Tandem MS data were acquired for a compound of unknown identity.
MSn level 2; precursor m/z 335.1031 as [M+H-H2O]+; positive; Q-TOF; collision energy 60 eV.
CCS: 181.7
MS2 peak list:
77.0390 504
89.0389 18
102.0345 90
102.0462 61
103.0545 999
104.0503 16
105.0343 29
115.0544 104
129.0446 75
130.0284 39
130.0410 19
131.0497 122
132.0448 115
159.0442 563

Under [M+H-H2O]+, neutral M equals 335.1031 + 17.0033 = 352.1064 Da.
Accurate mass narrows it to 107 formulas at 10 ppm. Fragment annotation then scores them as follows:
C12H16N8O3S -0.6 ppm, 100%
C10H18FN6O5P +1.0 ppm, 100%
C19H16N2O5 +1.3 ppm, 100%
C16H17FN2O6 -1.9 ppm, 100%
C14H17ClN6O3 +3.8 ppm, 100%
Coverage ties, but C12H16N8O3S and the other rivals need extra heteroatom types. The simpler C19H16N2O5 is right (+1.3 ppm; RDBE 13).
What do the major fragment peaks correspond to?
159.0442 C10H7O2+, loss of C9H8N2O2
132.0448 C8H6NO+, loss of C11H9NO3
131.0497 C9H7O+, loss of C10H8N2O3
115.0544 C9H7+, loss of C10H8N2O4
103.0545 C8H7+, loss of C11H8N2O4
102.0345 C7H4N+, loss of C12H11NO4
77.0390 C6H5+, loss of C13H10N2O4; phenyl
Here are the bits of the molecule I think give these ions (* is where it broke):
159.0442 *C(=O)c1oc2ccccc2c1C
132.0448 *CC(=O)Nc1ccccc1*
131.0497 *c1oc2ccccc2c1C
77.0390 *c1ccccc1*
Structure: O=C(OCC(=O)Nc1ccccc1C(N)=O)c1oc2ccccc2c1C (C19H16N2O5).
